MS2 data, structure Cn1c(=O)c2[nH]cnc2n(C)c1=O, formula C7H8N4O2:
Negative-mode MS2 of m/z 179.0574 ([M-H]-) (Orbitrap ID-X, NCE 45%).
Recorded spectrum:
65.9980|7.7
67.0296|2.4
79.0170|14.1
94.0405|26.6
107.0119|2.9
122.0353|73.4
135.0067|21.8 C5HN3O2-
135.0305|14.3 C5H3N4O-
136.0382|4.6 C5H4N4O-
140.0456|2.8
164.0331|100.0 C6H4N4O2-
179.0566|23.6 C7H7N4O2-
